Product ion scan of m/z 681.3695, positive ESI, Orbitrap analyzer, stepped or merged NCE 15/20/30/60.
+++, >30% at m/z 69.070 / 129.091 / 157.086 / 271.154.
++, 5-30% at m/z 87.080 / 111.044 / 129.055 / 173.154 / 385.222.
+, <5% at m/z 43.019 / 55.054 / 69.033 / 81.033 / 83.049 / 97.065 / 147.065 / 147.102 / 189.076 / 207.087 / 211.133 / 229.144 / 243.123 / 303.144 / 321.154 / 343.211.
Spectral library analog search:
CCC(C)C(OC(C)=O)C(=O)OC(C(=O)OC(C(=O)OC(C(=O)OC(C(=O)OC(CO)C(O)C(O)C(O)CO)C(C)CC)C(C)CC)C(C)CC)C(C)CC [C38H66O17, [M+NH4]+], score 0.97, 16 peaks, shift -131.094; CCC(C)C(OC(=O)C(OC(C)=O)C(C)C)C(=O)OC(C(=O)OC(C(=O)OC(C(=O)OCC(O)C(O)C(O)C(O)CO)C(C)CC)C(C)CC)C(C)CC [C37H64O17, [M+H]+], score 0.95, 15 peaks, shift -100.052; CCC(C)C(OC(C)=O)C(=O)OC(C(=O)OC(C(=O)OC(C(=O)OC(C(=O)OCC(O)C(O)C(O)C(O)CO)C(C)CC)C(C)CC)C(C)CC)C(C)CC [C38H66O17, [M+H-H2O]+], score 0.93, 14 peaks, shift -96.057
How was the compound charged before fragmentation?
[M+H]+
What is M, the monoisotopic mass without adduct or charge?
680.3619
Elemental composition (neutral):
C32H56O15
Peak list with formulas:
157.086 C8H13O3+, 129.091 C7H13O2+, 69.070 C5H9+
Compound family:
Organic acids and derivatives > Peptidomimetics > Depsipeptides
Substructures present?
ester; alcohol
Proposed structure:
CCC(C)C(OC(C)=O)C(=O)OC(C(=O)OC(C(=O)OC(C(=O)OCC(O)C(O)C(O)C(O)CO)C(C)CC)C(C)CC)C(C)CC
